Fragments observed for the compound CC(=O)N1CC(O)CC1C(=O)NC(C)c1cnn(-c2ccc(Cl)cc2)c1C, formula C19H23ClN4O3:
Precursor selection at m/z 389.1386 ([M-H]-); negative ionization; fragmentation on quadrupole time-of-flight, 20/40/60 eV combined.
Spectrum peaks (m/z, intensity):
94.028;28
111.057;122 <C5H7N2O->
127.051;146 <C5H7N2O2->
129.067;795 <C5H9N2O2->
171.078;528 <C7H11N2O3->
217.054;132 <C12H10ClN2->
217.060;21
347.129;1000 <C17H20ClN4O2->
389.140;848 <C19H22ClN4O3->
Ion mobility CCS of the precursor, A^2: 198.0
